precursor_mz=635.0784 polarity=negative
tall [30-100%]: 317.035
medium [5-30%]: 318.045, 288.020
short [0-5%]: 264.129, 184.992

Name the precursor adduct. [2M-H]-. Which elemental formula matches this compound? C13H10N4O4S. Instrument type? Bruker timsTOF Pro 2. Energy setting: 40 eV. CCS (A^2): 276.0.
